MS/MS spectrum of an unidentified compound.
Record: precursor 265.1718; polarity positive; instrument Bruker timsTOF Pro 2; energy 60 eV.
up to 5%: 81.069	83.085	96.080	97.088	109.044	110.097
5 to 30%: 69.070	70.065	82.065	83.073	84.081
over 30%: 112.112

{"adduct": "[M+H]+", "diagnostic_ions": "84.081 = tetrahydropyridinium (piperidine type)", "formula": "C15H21FN2O", "smiles": "Cc1ccc(F)cc1NC(=O)CN1CCCC(C)C1"}
